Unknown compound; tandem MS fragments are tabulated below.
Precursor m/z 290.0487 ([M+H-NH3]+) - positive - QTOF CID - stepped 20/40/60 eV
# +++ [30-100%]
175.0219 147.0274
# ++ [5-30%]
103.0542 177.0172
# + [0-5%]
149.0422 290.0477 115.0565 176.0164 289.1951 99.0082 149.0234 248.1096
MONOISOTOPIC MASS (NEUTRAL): 306.0674. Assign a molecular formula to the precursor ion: C14H12NO4S+. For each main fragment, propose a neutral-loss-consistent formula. 175.0219 C10H7OS+, 147.0274 C9H7S+. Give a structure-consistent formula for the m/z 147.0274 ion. C9H7S+. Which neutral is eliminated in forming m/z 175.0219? C4H5NO3. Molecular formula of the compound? C14H14N2O4S. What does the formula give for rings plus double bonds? 9. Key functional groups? carboxylic acid, amide, benzene ring, thiophene. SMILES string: c1ccc2sc(C(=O)NC(CC(N)=O)C(=O)O)c(C)c2c1.
